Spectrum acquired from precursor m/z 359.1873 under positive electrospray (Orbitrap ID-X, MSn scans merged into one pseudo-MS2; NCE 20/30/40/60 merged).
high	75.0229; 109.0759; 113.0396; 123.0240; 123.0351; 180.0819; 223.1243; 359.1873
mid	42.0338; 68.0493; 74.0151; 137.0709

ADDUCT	[M+H]+
NEUTRAL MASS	358.1805
FORMULA	C19H23FN4O2
SMILES	Cc1n[nH]c(C)c1CC(=O)N1CCCN(C(=O)c2ccc(F)cc2)CC1
